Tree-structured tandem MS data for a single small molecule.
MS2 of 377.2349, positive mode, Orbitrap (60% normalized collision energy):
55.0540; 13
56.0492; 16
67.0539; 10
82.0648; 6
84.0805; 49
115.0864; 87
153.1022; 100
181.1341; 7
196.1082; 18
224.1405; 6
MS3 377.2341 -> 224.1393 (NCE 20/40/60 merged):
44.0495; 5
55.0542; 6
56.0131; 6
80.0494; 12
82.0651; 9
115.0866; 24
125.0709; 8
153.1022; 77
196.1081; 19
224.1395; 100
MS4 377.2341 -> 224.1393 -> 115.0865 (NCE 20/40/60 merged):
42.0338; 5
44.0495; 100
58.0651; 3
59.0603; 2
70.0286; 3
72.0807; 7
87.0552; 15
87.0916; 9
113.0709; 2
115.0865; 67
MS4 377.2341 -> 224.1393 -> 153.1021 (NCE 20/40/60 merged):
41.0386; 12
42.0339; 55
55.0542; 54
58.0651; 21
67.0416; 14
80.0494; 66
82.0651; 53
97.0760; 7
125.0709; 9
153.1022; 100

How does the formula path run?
C20H30FN4O2+ -(C9H12FN)-> C11H18N3O2+ -(C6H7NO)-> C5H11N2O+
C20H30FN4O2+ -(C9H12FN)-> C11H18N3O2+ -(C3H5NO)-> C8H13N2O+
1. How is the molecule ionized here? [M+H]+
2. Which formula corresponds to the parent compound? C20H29FN4O2
3. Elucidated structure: CCN1CCN(C2CCN(C(=O)NC(C)Cc3ccccc3F)CC2)C1=O
